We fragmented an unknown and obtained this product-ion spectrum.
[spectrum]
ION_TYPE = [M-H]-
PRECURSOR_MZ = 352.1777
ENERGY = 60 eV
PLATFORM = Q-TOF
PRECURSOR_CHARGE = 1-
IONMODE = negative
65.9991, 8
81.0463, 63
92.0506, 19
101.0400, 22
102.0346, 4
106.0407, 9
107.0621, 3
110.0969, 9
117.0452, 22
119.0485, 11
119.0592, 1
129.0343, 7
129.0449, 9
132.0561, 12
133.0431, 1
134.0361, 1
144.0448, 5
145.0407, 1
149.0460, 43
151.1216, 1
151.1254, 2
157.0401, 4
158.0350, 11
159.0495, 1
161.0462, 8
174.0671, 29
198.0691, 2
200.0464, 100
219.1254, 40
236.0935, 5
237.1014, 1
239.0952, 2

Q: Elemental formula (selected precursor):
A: C19H22N5O2-
Q: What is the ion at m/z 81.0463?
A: C4H5N2-
Q: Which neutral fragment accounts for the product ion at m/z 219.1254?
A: C8H7NO
Q: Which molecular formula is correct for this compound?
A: C19H23N5O2
Q: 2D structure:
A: CCC(CC)n1nc(C)cc1-c1nc(CC(=O)Nc2ccccc2)no1
